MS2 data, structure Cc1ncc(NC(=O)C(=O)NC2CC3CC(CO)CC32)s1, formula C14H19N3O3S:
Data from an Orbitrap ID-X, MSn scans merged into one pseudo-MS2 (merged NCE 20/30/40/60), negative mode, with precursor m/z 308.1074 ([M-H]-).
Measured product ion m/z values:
# large (above 30% of base peak)
308.1075 [C14H18N3O3S-], 113.0176 [C4H5N2S-]
# medium (5-30%)
86.0066 [C3H4NS-]
# small (below 5%)
57.9755
